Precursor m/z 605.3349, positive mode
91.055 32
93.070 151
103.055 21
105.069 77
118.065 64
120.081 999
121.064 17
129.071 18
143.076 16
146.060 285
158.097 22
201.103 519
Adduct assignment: [2M+H]+
Q: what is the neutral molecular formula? C17H22N2O3
Give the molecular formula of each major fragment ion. 201.103 C12H13N2O+; 146.060 C9H8NO+; 120.081 C8H10N+
Key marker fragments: 91.055 = benzyl/tropylium
Q: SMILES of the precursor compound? C#CCNC(=O)NCc1ccc(COC2CCOCC2)cc1
Which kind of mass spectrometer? Bruker timsTOF Pro 2
Energy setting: 60 eV
CCS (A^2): 242.2
